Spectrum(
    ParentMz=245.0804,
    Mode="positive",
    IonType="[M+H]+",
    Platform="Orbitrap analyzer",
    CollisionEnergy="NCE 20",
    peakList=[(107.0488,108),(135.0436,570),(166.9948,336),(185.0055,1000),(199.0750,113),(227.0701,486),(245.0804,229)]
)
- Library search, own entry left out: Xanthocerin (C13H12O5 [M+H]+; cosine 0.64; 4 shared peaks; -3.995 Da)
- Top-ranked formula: C14H12O4
- For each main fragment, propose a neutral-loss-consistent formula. 227.0701 C14H11O3+; 199.0750 C13H11O2+; 135.0436 C8H7O2+
- From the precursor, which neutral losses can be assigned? H2O (water) to 227.0701
- What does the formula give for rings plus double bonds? 9
- Predicted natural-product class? Shikimates and Phenylpropanoids / Stilbenoids / Monomeric stilbenes
- Proposed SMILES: Oc1cc(O)cc(C=Cc2c(O)cccc2O)c1
- So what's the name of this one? Gnetol
- Which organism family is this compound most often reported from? Gnetaceae
